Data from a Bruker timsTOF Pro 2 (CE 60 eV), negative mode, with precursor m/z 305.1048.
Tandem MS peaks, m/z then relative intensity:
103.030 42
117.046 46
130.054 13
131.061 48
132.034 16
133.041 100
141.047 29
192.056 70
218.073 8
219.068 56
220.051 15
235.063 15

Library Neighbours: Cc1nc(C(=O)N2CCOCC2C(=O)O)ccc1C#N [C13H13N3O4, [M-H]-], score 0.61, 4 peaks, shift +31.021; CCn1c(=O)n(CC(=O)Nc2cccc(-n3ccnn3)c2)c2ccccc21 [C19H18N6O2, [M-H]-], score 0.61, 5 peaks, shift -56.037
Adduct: [M-H]-
Formula: C17H14N4O2
Fragments: 219.068 C13H7N4-; 192.056 C12H6N3-; 133.041 C7H5N2O-; 131.061 C8H7N2-; 117.046 C7H5N2-
Groups: amide; lactam; nitrile; benzene ring; pyridine
Smiles: n1cc(C#N)ccc1C(=O)N1c2ccccc2NC(=O)CC1C
